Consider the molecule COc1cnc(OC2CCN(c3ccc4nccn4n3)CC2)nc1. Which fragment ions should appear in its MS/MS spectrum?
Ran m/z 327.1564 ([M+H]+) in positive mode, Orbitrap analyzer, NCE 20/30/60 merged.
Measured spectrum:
- major [above 30% of base peak]: 147.0664 [C7H7N4+] / 201.1134 [C11H13N4+] / 327.1561 [C16H19N6O2+]
- moderate [5-30%]: 55.0541 [C4H7+] / 120.0555 [C6H6N3+] / 127.0501 [C5H7N2O2+] / 173.0822 [C9H9N4+]
- minor [below 5%]: 82.0650 [C5H8N+] / 119.0477 [C6H5N3+] / 145.0508 [C7H5N4+] / 146.0712 [C8H8N3+]
